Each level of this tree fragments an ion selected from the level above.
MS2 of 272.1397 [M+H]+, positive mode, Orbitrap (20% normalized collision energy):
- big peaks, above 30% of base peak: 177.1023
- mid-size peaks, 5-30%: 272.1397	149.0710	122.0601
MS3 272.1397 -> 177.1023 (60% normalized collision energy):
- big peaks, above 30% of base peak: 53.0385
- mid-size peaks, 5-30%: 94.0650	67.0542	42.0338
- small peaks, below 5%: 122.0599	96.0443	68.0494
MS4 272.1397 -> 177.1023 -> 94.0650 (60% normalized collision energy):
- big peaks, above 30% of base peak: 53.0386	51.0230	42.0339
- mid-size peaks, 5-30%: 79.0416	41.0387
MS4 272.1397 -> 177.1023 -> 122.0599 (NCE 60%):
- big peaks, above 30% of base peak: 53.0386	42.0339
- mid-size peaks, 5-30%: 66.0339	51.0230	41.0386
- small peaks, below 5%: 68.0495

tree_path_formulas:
C15H18N3O2+ -(C5H5NO)-> C10H13N2O+ -(C4H5NO)-> C6H8N+
C15H18N3O2+ -(C5H5NO)-> C10H13N2O+ -(C3H5N)-> C7H8NO+
{"formula": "C15H17N3O2", "smiles": "CCN(C(=O)c1oc(C2CC2)nc1C)c1ccncc1"}
